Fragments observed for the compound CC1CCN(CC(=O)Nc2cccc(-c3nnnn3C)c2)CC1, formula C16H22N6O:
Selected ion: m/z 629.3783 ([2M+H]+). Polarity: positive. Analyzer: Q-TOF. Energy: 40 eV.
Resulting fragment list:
112.1128 [39]  258.1605 [5]  287.1868 [14]  315.1940 [100]
